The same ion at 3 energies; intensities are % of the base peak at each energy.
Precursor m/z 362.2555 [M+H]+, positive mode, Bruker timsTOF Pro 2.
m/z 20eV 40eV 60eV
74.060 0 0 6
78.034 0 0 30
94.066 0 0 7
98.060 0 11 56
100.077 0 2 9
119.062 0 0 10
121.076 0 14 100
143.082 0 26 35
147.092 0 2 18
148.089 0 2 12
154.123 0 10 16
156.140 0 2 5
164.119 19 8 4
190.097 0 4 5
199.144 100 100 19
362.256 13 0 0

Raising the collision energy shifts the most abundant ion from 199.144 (C10H19N2O2+) to 121.076 (C7H9N2+).
- Molecular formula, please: C19H31N5O2
- Propose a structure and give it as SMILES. CC(C)CN1CCOC(CNC(=O)N2CCN(c3ccccn3)CC2)C1
